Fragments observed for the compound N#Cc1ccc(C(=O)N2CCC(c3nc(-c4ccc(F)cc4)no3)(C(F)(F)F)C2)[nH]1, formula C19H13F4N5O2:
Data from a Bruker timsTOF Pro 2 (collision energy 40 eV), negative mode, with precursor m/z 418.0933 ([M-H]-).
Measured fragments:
91.0310   370; 146.0363   367 C7H4N3O-; 160.0525   678; 176.0268   999; 184.0156   439; 204.0218   442; 240.0574   594 C13H7FN3O-; 260.0647   560 C13H8F2N3O-
